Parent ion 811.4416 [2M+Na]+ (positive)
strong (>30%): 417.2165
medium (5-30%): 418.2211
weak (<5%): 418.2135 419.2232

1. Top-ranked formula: C24H30N2O3
2. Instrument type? Bruker timsTOF Pro 2
3. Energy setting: 20 eV
4. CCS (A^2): 282.1
